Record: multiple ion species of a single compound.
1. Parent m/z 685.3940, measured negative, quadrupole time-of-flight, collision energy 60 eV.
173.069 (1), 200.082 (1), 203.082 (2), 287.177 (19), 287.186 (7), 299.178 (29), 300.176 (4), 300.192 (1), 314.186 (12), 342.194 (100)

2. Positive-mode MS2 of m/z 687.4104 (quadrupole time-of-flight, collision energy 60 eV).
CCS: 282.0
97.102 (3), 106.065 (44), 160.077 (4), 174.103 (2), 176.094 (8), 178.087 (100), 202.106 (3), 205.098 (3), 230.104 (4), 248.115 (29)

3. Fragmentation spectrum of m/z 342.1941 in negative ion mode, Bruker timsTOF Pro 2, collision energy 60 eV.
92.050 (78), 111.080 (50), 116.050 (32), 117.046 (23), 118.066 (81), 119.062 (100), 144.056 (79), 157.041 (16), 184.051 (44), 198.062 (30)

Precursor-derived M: 343.2006 from 685.3940 as [2M-H]-, 343.2016 from 687.4104 as [2M+H]+, 343.2014 from 342.1941 as [M-H]-.
formula	C18H25N5O2
fragments	from the [M-H]- precursor, 144.056 C8H6N3-; 118.066 C8H8N-; 116.050 C8H6N-; 111.080 C7H11O-; 92.050 C6H6N-
smiles	CC(OC1CCCCCC1)C(=O)Nc1ccc(Cc2nnn[nH]2)cc1
